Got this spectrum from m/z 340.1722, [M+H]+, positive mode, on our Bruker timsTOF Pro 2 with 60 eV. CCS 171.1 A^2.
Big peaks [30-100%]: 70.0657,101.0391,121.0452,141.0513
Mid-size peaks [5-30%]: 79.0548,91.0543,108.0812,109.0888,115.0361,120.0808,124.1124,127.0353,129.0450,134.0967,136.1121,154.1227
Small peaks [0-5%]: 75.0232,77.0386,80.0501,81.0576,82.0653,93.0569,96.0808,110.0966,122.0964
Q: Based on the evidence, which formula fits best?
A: C18H23F2NO3
Q: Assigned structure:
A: O=C(CCc1cccc(F)c1F)N1CCCC1C1COCCC1O
